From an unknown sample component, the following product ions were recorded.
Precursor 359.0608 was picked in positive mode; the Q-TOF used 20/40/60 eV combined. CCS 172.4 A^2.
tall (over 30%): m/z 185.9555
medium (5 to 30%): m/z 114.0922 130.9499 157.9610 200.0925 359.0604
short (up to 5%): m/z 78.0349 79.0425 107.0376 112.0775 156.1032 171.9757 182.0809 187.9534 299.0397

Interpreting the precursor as [M+H]+ gives M = 359.0608 - 1.0073, i.e. 358.0535 Da.
Elemental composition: C14H19BrN2O4, +2.0 ppm, RDBE 6.
Fragment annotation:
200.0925 C9H14NO4+, loss of C5H6BrN
185.9555 C6H5BrNO+, loss of C8H15NO3
182.0809 C9H12NO3+, loss of C5H8BrNO
157.9610 C5H5BrN+, loss of C9H15NO4
114.0922 C6H12NO+, loss of C8H8BrNO3
79.0425 C5H5N+, loss of C9H15BrNO4
78.0349 C5H4N+, loss of C9H16BrNO4
Taken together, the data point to Cn1cc(Br)cc1C(=O)N(CCC(=O)O)CC1CCCO1 (C14H19BrN2O4).
